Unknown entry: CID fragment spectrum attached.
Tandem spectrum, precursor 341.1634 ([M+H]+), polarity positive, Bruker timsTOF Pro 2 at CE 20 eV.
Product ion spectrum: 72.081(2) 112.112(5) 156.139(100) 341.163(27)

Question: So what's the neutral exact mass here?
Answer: 340.1554
Question: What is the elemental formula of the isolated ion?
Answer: C17H26ClN2O3+
Question: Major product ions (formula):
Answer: 156.139 C9H18NO+, 112.112 C7H14N+
Question: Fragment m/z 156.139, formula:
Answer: C9H18NO+
Question: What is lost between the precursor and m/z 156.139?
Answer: C8H8ClNO2
Question: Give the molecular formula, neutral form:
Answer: C17H25ClN2O3
Question: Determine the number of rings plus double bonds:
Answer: 6
Question: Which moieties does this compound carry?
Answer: amide, methoxy, secondary amine, benzene ring, aryl chloride
Question: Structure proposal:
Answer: COc1ccc(NC(=O)C(NC2CCOCC2)C(C)C)cc1Cl
Question: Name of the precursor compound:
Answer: N-(3-chloro-4-methoxyphenyl)-3-methyl-2-[(oxan-4-yl)amino]butanamide
